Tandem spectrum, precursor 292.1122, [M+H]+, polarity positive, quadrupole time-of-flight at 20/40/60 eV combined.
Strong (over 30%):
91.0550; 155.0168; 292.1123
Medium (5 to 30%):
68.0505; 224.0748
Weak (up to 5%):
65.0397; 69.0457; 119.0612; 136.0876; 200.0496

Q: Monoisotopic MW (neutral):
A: 291.1041
Q: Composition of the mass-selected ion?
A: C14H18N3O2S+
Q: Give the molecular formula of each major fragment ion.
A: 224.0748 C11H14NO2S+, 200.0496 C7H10N3O2S+, 155.0168 C7H7O2S+, 91.0550 C7H7+, 68.0505 C4H6N+
Q: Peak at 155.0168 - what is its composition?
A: C7H7O2S+
Q: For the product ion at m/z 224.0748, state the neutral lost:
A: C3H4N2
Q: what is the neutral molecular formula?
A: C14H17N3O2S
Q: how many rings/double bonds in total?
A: 8
Q: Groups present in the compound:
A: sulfonamide, benzene ring, pyrrolidine, pyrazole
Q: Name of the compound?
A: 1-[1-(4-methylbenzenesulfonyl)pyrrolidin-3-yl]-1H-pyrazole
Q: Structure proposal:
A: C1CN(S(=O)(=O)c2ccc(C)cc2)CC1n1cccn1
